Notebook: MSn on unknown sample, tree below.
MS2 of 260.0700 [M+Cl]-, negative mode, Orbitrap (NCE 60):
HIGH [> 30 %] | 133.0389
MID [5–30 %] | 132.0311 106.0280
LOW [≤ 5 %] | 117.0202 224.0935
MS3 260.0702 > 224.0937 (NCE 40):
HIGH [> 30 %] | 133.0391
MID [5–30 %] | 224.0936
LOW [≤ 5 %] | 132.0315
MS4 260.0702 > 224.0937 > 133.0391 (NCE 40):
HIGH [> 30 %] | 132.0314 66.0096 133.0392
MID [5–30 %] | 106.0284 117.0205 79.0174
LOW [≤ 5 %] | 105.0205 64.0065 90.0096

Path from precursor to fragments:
C12H11ClN5- -(ClH)-> C12H10N5- -(C7H7)-> C5H3N5-
1. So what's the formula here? C12H11N5
2. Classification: Imidazopyrimidines / Purines and purine derivatives
3. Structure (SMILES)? c1ccc(CNc2ncnc3nc[nH]c23)cc1
4. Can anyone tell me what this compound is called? 6-Benzylaminopurine
